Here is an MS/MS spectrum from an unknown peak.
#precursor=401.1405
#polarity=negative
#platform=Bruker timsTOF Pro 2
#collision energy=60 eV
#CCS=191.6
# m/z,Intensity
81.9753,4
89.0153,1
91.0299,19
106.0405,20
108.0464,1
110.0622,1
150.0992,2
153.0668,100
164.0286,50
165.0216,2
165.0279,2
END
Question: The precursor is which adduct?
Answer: [M-H]-
Question: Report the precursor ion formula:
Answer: C18H21N6O3S-
Question: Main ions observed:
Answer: 164.0286 C7H6N3S-, 153.0668 C7H9N2O2-, 106.0405 C5H4N3-, 91.0299 C5H3N2-, 81.9753 C3NS-
Question: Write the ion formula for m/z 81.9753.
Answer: C3NS-
Question: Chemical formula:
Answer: C18H22N6O3S
Question: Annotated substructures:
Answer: amide, imide, urea, pyrazole, thiazole
Question: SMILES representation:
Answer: Cn1cc(-c2nc(C(=O)NCCCN3C(=O)NC4(CCCC4)C3=O)cs2)cn1
